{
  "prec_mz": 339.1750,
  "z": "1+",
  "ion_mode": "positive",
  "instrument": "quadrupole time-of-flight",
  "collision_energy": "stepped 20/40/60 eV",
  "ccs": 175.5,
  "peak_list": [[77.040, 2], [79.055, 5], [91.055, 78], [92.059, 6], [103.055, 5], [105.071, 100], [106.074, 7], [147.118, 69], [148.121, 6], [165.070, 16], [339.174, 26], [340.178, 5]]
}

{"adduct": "[M+H]+", "neutral_mass": "338.1664", "diagnostic_ions": "77.040 = phenyl", "formula": "C17H26N2O3S", "rdbe": "6", "smiles": "S(C)(=O)(=O)NC1CCN(C(=O)C(CC)(CC)c2ccccc2)C1", "name": "N-[1-(2-ethyl-2-phenylbutanoyl)pyrrolidin-3-yl]methanesulfonamide"}
